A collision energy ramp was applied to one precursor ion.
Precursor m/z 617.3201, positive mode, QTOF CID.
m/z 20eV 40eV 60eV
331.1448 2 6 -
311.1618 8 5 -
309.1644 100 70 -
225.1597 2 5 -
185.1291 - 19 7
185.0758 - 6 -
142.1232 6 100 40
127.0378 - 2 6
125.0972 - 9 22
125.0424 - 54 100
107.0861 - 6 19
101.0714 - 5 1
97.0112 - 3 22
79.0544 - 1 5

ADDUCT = [2M+H]+
FORMULA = C16H24N2O2S
SMILES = CCC(NC(=O)NC1CCCC2OCCC12)c1cccs1
NAME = 3-(octahydro-1-benzofuran-4-yl)-1-[1-(thiophen-2-yl)propyl]urea
